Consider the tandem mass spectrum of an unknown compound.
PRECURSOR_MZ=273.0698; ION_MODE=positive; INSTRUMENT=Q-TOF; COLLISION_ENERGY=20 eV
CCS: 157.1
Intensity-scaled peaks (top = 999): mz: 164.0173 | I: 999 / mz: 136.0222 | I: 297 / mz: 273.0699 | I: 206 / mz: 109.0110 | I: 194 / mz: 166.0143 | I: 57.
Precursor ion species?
[M+H]+
What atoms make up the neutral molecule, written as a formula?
C14H12N2O2S
SMILES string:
Cc1ccn(Cc2coc(-c3cccs3)n2)c(=O)c1
Record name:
4-methyl-1-{[2-(thiophen-2-yl)-1,3-oxazol-4-yl]methyl}-1,2-dihydropyridin-2-one
